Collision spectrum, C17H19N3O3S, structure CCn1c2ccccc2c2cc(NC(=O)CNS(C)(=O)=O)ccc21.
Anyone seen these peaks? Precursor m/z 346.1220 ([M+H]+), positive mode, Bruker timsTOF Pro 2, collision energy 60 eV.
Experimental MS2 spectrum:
166.065 [47], 167.072 [54], 168.080 [25], 178.066 [77], 179.073 [331], 181.077 [155], 182.084 [390], 193.079 [44], 194.093 [134], 195.092 [1000], 207.090 [23], 209.108 [51], 210.114 [79], 211.121 [42], 221.072 [49], 223.088 [24]
